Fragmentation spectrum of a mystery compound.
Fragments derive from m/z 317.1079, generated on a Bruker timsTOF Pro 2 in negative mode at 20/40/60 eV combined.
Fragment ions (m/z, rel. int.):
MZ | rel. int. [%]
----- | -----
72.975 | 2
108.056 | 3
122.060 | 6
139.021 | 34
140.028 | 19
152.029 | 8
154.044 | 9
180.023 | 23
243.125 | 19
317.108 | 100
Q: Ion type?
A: [M-H]-
Q: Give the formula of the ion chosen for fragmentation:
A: C15H17N4O2S-
Q: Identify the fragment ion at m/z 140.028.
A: C5H6N3S-
Q: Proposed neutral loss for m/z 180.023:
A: C8H11NO
Q: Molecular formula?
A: C15H18N4O2S
Q: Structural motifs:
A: amide, methoxy, thioether, benzene ring
Q: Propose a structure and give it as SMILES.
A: n1nc(SCC(=O)NCc2cccc(OC)c2)[nH]c1C1CC1
